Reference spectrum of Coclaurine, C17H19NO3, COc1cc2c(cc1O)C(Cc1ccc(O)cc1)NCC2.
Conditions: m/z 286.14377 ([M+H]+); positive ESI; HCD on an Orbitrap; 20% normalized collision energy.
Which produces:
strong (>30%): 107.04892, 269.11710, 286.14371
medium (5-30%): 137.05948, 145.06456, 175.07532, 237.09087
weak (<5%): 143.04892, 151.07510, 163.07527, 209.09593
